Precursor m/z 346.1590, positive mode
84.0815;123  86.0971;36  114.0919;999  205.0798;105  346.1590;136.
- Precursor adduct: [M+H]+
- Give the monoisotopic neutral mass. 345.1511
- Candidate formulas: C13H26F3N3S2 (-0.9 ppm), C12H22F3N3O5 (+1.6 ppm), C18H23N3O2S (+1.8 ppm), C13H18F3N7O (-2.2 ppm), C11H24FN3O8 (-8.7 ppm); 57 CHNOPSFCl formulas within 10 ppm
- Formula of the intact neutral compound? C18H23N3O2S
- Annotated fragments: 205.0798 C11H13N2S+; 114.0919 C6H12NO+; 86.0971 C5H12N+; 84.0815 C5H10N+
- Count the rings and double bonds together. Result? 9
- Assigned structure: CCc1ccc(-c2csc(NC(=O)C3COCCN3CC)n2)cc1
- MS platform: Bruker timsTOF Pro 2
- Collision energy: stepped 20/40/60 eV
- Collision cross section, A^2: 190.7
